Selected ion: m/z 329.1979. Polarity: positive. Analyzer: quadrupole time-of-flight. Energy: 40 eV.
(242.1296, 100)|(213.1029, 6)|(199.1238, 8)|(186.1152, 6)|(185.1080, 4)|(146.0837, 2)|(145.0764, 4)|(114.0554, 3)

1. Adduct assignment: [M+H]+
2. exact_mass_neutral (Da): 328.1899
3. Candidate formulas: C15H25FN4O3 (-1.4 ppm), C18H24N4O2 (+2.1 ppm), C16H29N2O3P (-2.9 ppm), C13H24F4N4O (+6.1 ppm), C11H29FN6S2 (+8.3 ppm); 29 CHNOPSFCl formulas within 10 ppm
4. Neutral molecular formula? C18H24N4O2
5. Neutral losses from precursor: C4H9NO (morpholine) to 242.1296
6. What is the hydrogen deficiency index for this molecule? 9
7. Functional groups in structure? urea, benzene ring, piperidine, morpholine, imidazole
8. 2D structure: Cc1ccc2[nH]c(C3CCCN(C(=O)N4CCOCC4)C3)nc2c1
9. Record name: 5-methyl-2-[1-(morpholine-4-carbonyl)piperidin-3-yl]-1H-1,3-benzodiazole
